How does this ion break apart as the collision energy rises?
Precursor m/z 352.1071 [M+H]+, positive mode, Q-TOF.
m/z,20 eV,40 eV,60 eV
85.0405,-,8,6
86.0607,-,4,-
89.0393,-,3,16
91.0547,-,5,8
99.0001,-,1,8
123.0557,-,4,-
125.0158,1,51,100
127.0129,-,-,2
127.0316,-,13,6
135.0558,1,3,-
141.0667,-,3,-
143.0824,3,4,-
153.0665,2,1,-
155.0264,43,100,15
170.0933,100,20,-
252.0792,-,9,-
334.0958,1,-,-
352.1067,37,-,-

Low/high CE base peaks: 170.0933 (C7H12N3O2+) / 125.0158 (C7H6Cl+).
Question: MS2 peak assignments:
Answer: 170.0933 C7H12N3O2+; 155.0264 C8H8ClO+; 127.0316 C7H8Cl+; 125.0158 C7H6Cl+; 89.0393 C7H5+
Question: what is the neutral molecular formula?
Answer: C16H18ClN3O4
Question: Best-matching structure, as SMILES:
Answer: n1cc(OC2COCC2NC(=O)Cc2c(Cl)cccc2OC)c[nH]1
